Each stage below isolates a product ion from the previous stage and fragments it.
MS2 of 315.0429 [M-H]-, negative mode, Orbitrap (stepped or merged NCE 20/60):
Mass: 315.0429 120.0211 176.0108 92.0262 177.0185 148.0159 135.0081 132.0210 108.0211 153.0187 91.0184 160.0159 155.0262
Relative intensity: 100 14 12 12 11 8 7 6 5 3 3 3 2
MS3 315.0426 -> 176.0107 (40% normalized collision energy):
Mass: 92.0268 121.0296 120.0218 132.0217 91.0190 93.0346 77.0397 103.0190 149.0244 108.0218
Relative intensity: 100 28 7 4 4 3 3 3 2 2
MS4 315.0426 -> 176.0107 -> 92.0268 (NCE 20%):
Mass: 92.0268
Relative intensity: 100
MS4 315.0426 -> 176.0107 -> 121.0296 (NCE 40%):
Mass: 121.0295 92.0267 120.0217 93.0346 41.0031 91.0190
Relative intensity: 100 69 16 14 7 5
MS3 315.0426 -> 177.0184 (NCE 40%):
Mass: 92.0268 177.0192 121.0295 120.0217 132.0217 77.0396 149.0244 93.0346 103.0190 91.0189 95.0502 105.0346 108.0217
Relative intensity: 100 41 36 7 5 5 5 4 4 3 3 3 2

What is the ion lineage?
C17H12ClO4- -(C8H8Cl)-> C9H4O4-
C17H12ClO4- -(C8H7Cl)-> C9H5O4-
{"formula": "C17H13ClO4", "smiles": "Cc1cc(Oc2coc3cc(O)ccc3c2=O)cc(C)c1Cl"}
